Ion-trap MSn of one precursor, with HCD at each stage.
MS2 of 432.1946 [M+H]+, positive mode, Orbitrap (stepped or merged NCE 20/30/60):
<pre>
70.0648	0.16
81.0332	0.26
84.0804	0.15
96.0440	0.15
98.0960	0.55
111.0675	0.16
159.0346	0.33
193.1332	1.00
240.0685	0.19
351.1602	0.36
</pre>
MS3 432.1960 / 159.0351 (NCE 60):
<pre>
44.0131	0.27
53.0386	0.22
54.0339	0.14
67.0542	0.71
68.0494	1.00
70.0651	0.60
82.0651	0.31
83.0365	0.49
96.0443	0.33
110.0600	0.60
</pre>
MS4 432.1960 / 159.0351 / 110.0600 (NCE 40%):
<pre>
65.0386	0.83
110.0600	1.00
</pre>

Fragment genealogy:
C22H30N3O4S+, minus C16H21N2O2 gives C6H9NO2S+, minus HOS gives C6H8NO+
Q: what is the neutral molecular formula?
C22H29N3O4S
Compound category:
Organooxygen compounds / Ethers
Assigned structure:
O=C(C[S+]([O-])Cc1ccco1)NCC=CCOc1cc(CN2CCCCC2)ccn1
What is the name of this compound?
lafutidine
